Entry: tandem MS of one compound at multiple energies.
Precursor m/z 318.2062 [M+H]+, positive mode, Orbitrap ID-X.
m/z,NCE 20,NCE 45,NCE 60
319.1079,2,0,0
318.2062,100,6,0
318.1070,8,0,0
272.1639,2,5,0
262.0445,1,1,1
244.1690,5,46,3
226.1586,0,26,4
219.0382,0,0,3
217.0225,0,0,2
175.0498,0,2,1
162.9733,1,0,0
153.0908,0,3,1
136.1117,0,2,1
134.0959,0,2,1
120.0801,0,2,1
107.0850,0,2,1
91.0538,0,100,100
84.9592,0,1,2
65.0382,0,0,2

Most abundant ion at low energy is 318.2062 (C19H28NO3+); at high energy it is 91.0538 (C7H7+).
Fragmentation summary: 244.1690 C16H22NO+; 226.1586 C16H20N+; 91.0538 C7H7+. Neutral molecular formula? C19H27NO3. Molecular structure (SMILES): CCOC(=O)C12CCC(O)CC1CCN(Cc1ccccc1)C2.
